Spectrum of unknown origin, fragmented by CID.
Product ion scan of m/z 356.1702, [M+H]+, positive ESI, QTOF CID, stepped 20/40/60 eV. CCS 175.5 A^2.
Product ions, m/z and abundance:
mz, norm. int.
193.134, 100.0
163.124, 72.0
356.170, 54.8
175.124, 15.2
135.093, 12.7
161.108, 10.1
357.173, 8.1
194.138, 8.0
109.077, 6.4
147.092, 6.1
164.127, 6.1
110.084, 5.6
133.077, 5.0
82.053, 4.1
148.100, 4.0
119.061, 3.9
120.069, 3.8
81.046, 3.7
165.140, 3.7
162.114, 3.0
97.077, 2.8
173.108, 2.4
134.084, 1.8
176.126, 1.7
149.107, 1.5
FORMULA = C16H20F3N5O
SMILES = CCn1ccnc1C(Nc1nccc(C(F)(F)F)n1)C1CCOCC1
NAME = N-[(1-ethyl-1H-imidazol-2-yl)(oxan-4-yl)methyl]-4-(trifluoromethyl)pyrimidin-2-amine
